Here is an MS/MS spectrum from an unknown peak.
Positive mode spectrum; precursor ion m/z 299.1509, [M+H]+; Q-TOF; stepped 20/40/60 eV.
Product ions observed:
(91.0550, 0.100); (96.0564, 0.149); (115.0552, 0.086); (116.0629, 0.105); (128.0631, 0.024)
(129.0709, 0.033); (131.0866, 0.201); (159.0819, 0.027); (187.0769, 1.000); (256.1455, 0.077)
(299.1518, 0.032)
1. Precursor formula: C16H19N4O2+
2. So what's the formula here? C16H18N4O2
3. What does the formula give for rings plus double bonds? 10
4. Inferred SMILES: Cc1ccc(C)c2c(C)c(C(=O)NCc3cnn(C)n3)oc12
